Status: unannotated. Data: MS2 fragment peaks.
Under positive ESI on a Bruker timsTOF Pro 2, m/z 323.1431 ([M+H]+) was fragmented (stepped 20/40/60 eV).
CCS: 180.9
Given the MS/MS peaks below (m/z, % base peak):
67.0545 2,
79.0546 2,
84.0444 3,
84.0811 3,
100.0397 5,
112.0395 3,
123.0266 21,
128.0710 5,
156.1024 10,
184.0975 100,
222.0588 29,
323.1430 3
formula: C16H22N2O3S
smiles: O=C(CCC(=O)N1CCC(CO)C1)N1CCc2sccc2C1
name: 1-[3-(hydroxymethyl)pyrrolidin-1-yl]-4-{4H,5H,6H,7H-thieno[3,2-c]pyridin-5-yl}butane-1,4-dione
